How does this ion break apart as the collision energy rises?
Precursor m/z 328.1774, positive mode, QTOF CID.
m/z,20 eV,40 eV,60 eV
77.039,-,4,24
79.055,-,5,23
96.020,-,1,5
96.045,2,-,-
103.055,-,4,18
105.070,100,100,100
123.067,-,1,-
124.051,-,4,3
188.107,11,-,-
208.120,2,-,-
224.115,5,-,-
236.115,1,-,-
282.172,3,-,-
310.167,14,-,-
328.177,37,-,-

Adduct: [M+H]+
Fragments: 310.167 C17H20N5O+; 188.107 C12H14NO+; 105.070 C8H9+; 103.055 C8H7+; 79.055 C6H7+; 77.039 C6H5+
Formula: C17H21N5O2
Smiles: CCn1ncc(C(=O)NC2CCN(Cc3ccc(C)cc3)C2=O)n1
